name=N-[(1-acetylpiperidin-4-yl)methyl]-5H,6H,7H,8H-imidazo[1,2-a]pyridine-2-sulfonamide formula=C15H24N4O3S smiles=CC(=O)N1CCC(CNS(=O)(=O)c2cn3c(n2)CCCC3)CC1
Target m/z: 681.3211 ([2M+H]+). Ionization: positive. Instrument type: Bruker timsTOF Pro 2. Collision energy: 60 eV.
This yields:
341.1644:100 98.0968:11 185.0382:6 110.0961:2 202.0640:2
Collision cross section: 241.5
